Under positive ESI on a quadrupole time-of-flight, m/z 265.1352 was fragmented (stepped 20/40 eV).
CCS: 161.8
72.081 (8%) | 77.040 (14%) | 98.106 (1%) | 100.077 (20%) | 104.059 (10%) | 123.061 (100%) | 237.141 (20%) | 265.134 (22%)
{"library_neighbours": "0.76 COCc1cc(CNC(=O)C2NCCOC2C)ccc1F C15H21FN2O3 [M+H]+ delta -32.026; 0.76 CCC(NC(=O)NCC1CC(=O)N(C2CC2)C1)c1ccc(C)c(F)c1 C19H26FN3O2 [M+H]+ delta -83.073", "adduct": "[M+H-NH3]+", "neutral_mass": "281.1540", "candidate_formulas": "C15H24NO2P (0.0 ppm), C14H20FN3O2 (+1.8 ppm), C17H19N3O (+5.9 ppm); 12 CHNOPSFCl formulas within 10 ppm", "formula": "C14H20FN3O2", "precursor_ion": "C14H18FN2O2+", "smiles": "CC(C)(CNC(=O)NCCc1ccc(F)cc1)C(N)=O", "name": "3-({[2-(4-fluorophenyl)ethyl]carbamoyl}amino)-2,2-dimethylpropanamide"}
